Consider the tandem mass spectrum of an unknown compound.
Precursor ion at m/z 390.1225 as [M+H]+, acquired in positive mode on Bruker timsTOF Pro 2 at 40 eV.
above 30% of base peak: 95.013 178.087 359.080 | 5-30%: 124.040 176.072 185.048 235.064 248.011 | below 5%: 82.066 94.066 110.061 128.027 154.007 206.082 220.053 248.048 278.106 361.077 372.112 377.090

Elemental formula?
C19H20ClN3O4
Structural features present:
amide; benzene ring; piperidine; furan; aryl chloride
What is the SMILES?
CNC(=O)c1cc(NC(=O)C2CCN(C(=O)c3ccoc3)CC2)ccc1Cl
